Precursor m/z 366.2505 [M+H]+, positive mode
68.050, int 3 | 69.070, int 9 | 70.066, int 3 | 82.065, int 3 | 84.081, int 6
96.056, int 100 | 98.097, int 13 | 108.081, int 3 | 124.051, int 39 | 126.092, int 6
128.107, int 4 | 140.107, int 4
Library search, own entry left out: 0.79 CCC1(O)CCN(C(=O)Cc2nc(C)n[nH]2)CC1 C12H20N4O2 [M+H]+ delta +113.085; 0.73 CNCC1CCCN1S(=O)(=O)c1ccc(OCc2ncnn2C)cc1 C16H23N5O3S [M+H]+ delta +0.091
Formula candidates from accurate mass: C18H31N5O3 (+1.5 ppm), C15H32FN5O4 (-1.7 ppm), C18H34ClF2N3 (+6.3 ppm), C18H36FNO3S (+8.8 ppm); 17 CHNOPSFCl formulas within 10 ppm
Formula: C18H31N5O3
Can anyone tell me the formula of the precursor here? C18H32N5O3+
Key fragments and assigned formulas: 124.051 C5H6N3O+; 98.097 C6H12N+; 96.056 C4H6N3+; 84.081 C5H10N+; 69.070 C5H9+
Report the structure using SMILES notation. CCC(C)(O)CN1CC2(C1)CN(C(=O)CCc1nnc[nH]1)CC(C)(C)O2
MS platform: Bruker timsTOF Pro 2
Which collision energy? 60 eV
Collision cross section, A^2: 186.9
